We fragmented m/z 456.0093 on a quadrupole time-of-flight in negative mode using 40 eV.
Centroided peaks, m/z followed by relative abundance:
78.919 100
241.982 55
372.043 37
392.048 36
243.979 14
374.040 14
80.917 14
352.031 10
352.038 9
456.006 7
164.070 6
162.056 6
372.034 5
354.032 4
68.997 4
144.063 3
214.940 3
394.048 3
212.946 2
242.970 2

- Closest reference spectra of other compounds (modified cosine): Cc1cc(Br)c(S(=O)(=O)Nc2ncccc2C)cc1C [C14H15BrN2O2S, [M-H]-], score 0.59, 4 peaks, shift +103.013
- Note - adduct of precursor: [M-H]-
- Give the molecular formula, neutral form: C16H19BrF3NO4S
- What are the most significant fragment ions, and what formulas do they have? 144.063 C7H8F2N-; 78.919 Br-; 68.997 CF3-
- 2D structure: FC(F)(F)C1CCCC(NS(=O)(=O)c2ccc(C(=O)OCC)cc2Br)C1
